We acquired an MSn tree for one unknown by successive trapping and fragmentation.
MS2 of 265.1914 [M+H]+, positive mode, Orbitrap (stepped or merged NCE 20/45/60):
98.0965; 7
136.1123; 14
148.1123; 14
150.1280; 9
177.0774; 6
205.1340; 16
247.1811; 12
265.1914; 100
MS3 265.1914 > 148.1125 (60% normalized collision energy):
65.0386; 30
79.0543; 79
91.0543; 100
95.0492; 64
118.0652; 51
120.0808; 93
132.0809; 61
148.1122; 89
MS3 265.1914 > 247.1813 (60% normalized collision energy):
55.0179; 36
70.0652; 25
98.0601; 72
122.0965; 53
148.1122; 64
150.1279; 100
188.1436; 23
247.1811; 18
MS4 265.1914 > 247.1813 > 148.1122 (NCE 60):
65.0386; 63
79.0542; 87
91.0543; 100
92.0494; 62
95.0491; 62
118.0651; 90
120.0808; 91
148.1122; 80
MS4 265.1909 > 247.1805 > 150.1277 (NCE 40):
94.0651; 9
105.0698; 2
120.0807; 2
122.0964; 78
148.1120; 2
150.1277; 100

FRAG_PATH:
C15H25N2O2+ -(C5H11NO2)-> C10H14N+
C15H25N2O2+ -(H2O)-> C15H23N2O+ -(C5H9NO)-> C10H14N+
C15H25N2O2+ -(H2O)-> C15H23N2O+ -(C5H7NO)-> C10H16N+
1. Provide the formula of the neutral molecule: C15H24N2O2
2. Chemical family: Matrine alkaloids
3. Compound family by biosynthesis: Alkaloids; Lysine alkaloids; Quinolizidine alkaloids
4. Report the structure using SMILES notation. O=C1CCCC2C3CCC[N+]4([O-])CCCC(CN12)C34
5. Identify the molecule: Oxymatrine
